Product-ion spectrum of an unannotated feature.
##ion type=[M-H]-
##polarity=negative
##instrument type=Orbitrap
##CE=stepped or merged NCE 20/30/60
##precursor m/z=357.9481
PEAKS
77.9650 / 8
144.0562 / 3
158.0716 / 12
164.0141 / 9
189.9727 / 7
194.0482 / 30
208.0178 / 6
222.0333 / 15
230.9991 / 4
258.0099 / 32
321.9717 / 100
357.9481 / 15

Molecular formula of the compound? C9H11Cl2N3O4S2. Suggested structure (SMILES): CN1C(CCl)Nc2cc(Cl)c(S(N)(=O)=O)cc2S1(=O)=O. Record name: methyclothiazide.
